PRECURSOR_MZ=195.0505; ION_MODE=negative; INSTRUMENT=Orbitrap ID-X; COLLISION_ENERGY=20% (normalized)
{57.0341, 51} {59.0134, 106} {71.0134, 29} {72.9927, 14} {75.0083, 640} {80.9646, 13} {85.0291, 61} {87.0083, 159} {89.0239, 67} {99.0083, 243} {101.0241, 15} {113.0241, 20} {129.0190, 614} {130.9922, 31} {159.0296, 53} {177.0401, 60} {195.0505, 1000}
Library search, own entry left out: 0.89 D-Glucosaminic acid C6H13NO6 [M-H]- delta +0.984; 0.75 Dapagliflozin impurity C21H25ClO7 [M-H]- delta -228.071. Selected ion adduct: [M-H]-. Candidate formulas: C7H11ClF2N2 (-0.5 ppm), C6H12O7 (-2.7 ppm), C5H7F3N4O (+3.0 ppm), C7H13FO3S (+4.2 ppm). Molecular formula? C6H12O7. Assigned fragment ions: 129.0190 C5H5O4-; 99.0083 C4H3O3-; 75.0083 C2H3O3-. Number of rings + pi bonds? 1. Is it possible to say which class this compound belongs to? Organooxygen compounds / Carbohydrates and carbohydrate conjugates. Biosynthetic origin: Carbohydrates / Saccharides / Monosaccharides. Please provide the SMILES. O=C(O)C(O)C(O)C(O)C(O)CO. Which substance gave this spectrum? gluconic acid. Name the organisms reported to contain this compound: Escherichia coli, Arabidopsis thaliana, Vicia faba and others.
